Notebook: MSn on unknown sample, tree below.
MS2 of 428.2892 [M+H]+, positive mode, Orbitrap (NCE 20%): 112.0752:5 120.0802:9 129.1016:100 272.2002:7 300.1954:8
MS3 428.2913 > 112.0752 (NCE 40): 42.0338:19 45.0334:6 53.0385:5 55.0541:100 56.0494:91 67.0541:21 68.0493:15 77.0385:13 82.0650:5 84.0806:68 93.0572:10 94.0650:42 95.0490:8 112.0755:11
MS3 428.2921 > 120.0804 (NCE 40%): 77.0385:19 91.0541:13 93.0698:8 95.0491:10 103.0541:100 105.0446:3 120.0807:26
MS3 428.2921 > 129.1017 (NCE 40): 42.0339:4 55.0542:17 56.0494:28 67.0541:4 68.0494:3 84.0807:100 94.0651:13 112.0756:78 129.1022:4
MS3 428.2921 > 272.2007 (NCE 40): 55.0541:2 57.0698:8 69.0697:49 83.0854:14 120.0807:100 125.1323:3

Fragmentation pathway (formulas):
C25H38N3O3+ -(C19H28N2O2)-> C6H10NO+
C25H38N3O3+ -(C17H28N2O3)-> C8H10N+
C25H38N3O3+ -(C19H25NO2)-> C6H13N2O+
C25H38N3O3+ -(C7H12N2O2)-> C18H26NO+
What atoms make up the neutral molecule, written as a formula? C25H37N3O3. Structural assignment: CC(C)C1CCC(C(=O)NC(Cc2ccccc2)C(=O)N2CCC(C(N)=O)CC2)CC1.
